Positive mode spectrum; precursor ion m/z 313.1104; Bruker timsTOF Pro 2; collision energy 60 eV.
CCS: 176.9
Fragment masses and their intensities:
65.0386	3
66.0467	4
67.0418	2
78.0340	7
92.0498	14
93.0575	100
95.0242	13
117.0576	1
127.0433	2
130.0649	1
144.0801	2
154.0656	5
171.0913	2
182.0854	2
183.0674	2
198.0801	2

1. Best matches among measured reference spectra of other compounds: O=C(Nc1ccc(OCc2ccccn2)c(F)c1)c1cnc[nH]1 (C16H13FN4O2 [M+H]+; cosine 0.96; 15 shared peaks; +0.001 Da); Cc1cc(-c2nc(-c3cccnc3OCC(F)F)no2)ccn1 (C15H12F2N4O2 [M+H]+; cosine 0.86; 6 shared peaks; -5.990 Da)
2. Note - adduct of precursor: [M+H]+
3. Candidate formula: C16H13FN4O2
4. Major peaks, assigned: 95.0242 C4H3N2O+, 92.0498 C6H6N+, 78.0340 C5H4N+
5. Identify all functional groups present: amide, benzene ring, pyridine, pyrazole, aryl fluoride
6. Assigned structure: c1cccnc1COc1ccc(NC(=O)c2cc[nH]n2)cc1F
